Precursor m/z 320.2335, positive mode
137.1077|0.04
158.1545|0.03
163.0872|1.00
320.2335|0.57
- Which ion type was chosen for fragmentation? [M+H]+
- Formulas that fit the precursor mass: C18H29N3O2 (+0.8 ppm), C17H34ClNO2 (-5.0 ppm), C14H25N9 (+9.2 ppm), C15H33N3O2S (-9.8 ppm); 10 CHNOPSFCl formulas within 10 ppm
- Which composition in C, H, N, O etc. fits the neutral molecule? C18H29N3O2
- Major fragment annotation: 163.0872 C9H11N2O+, 158.1545 C9H20NO+, 137.1077 C8H13N2+
- Structural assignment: Cc1cc(C)c(NC(=O)NC(C)(CO)C2CCCCC2)c(C)n1
- Which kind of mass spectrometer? Bruker timsTOF Pro 2
- Energy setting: 20 eV
- CCS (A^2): 182.2
